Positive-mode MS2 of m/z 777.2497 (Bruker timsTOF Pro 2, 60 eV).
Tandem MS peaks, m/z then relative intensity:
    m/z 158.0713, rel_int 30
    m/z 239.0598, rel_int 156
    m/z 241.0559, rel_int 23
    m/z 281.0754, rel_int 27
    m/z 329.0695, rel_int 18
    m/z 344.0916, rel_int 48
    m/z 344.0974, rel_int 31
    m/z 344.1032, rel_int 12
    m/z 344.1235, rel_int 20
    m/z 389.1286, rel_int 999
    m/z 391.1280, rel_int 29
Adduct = [2M+H]+
Formula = C18H20N4O4S
Smiles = COc1ccc(C2CN(c3nc4cc(S(N)(=O)=O)ccc4[nH]3)CCO2)cc1
